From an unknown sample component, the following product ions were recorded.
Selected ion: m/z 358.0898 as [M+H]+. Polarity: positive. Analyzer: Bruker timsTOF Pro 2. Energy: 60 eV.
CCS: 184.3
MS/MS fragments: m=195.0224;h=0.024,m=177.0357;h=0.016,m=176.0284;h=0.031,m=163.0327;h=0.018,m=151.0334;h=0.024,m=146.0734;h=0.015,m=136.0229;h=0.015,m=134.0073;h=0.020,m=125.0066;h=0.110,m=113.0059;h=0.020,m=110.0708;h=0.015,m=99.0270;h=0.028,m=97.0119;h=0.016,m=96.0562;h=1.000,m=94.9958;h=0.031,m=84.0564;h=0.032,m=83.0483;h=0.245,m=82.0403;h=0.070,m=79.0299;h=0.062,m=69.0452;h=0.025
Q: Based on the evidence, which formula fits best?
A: C14H19N3O4S2
Q: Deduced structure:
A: Cc1cc(S(=O)(=O)Nc2ccn(CCC(C)C)n2)sc1C(=O)O
